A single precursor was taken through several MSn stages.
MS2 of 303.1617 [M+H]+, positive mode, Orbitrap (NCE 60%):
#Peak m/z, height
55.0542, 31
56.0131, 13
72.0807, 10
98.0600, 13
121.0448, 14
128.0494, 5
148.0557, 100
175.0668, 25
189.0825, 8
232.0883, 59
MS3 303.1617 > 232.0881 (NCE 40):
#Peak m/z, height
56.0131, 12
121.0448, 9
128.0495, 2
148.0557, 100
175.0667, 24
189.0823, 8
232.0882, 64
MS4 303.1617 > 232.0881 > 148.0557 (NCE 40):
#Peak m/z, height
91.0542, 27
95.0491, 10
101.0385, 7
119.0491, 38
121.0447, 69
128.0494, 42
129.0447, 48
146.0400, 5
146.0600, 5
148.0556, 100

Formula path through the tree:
C16H20FN4O+ -(C4H9N)-> C12H11FN3O+
What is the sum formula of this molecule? C16H19FN4O
Top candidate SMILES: Cc1nccn1-c1ccc(F)cc1CNC(=O)N1CCCC1
